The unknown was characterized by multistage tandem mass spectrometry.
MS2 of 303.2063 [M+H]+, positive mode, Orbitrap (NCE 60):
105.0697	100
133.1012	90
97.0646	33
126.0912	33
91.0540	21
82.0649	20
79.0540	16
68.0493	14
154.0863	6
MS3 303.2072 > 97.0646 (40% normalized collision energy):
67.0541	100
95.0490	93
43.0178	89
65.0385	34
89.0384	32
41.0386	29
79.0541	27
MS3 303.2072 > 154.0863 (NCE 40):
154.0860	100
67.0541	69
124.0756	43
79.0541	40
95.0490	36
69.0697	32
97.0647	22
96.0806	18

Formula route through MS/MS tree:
C18H27N2O2+ -(C12H18N2O)-> C6H9O+
C18H27N2O2+ -(C10H15N)-> C8H12NO2+
1. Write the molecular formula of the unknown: C18H26N2O2
2. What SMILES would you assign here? N(Cc1ccc(C(C)C)cc1)C(=O)C12CCOCC1CNC2
